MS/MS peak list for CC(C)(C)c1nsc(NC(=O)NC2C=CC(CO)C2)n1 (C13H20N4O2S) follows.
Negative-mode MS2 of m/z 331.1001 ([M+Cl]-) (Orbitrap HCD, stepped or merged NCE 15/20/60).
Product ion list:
41.014/197 <CHN2->
156.060/999 <C6H10N3S->
295.123/996 <C13H19N4O2S->
331.100/101
